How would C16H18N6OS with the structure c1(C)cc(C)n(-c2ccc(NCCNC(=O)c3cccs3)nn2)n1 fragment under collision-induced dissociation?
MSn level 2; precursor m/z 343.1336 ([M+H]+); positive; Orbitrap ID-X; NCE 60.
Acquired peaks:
	mz 107.0604 intens 2
	mz 110.9899 intens 100
	mz 154.0321 intens 35
	mz 190.1089 intens 8
	mz 216.1247 intens 10
